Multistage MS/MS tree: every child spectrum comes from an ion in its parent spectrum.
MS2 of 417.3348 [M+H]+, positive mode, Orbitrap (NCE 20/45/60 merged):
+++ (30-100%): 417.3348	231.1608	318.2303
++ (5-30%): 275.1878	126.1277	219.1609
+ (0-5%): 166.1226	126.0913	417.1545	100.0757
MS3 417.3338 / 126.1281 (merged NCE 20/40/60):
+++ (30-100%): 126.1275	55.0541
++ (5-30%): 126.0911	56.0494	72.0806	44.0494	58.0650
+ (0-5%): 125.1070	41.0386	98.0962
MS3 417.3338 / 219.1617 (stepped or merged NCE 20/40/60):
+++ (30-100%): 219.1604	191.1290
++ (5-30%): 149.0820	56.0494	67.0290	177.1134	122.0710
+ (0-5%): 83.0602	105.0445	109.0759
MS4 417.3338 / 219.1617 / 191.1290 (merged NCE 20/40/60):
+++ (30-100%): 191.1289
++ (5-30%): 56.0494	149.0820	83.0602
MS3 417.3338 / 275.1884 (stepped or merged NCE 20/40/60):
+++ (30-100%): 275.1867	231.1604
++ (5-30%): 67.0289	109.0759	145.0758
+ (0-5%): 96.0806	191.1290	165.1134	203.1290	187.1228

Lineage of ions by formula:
C23H41N6O+, minus C15H25N5O gives C8H16N+
C23H41N6O+, minus C9H20N5 gives C14H21NO+, minus C2H4 gives C12H17NO+
C23H41N6O+, minus C8H18N2 gives C15H23N4O+
Molecular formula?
C23H40N6O
Which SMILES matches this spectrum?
CCCNc1cc(N2CCCC(CCC(=O)NCCN3CCCCCC3)C2)ncn1
What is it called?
N-[2-(AZEPAN-1-YL)ETHYL]-3-{1-[6-(PROPYLAMINO)PYRIMIDIN-4-YL]PIPERIDIN-3-YL}PROPANAMIDE
